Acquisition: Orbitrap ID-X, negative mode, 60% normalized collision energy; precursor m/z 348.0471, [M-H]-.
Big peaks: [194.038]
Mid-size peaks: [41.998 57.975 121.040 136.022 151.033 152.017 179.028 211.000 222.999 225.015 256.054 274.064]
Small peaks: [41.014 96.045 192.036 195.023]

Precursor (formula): C15H14N3O3S2-
Which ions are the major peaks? 225.015 C9H9N2OS2-; 222.999 C9H7N2OS2-; 211.000 C8H7N2OS2-; 179.028 C8H7N2OS-; 152.017 C7H6NOS-; 151.033 C7H7N2S-; 57.975 CNS-; 41.998 CNO-
Propose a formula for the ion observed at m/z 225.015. C9H9N2OS2-
Fragment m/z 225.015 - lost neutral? C6H5NO2
Formula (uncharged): C15H15N3O3S2
Rings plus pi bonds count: 10
Annotated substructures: amide, thioether, furan, thiophene, pyrimidine
Inferred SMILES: Cc1sc2nc(SCC(=O)NCc3ccco3)[nH]c(=O)c2c1C
